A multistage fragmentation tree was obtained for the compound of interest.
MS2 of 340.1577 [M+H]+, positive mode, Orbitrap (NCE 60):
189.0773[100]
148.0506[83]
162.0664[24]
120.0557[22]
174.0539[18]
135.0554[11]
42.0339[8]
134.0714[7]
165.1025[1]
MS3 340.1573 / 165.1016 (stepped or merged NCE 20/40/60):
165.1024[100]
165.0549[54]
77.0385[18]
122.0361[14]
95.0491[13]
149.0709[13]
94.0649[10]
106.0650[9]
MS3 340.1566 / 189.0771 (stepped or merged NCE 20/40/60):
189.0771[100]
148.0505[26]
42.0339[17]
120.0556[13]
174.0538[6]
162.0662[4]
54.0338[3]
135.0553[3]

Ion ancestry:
C18H19FN5O+, minus C9H10FN gives C9H9N4O+
Suggest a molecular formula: C18H18FN5O
SMILES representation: Cn1cc(-c2nn(C)cc2C(=O)Nc2ccc(F)c(C3CC3)c2)cn1
